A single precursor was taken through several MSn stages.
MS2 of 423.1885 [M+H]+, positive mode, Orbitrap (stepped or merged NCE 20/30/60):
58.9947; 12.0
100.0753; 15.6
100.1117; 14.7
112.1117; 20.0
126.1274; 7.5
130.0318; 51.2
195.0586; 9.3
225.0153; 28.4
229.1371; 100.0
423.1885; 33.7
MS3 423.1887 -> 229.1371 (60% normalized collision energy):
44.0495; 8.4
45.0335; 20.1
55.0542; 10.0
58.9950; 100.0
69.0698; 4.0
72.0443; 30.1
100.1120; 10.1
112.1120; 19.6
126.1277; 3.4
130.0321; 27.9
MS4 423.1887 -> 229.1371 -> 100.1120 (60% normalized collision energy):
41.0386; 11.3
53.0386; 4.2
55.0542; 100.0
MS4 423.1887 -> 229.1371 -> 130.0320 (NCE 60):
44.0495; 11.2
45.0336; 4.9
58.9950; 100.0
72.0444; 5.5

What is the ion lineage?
C20H31N4O2S2+ -(C9H10N2OS)-> C11H21N2OS+ -(C5H7NOS)-> C6H14N+
C20H31N4O2S2+ -(C9H10N2OS)-> C11H21N2OS+ -(C6H13N)-> C5H8NOS+
Proposed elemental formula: C20H30N4O2S2
Which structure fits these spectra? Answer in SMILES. Cc1sc2nc(CSC(C)C(=O)NCCN3CCCC(C)C3)[nH]c(=O)c2c1C
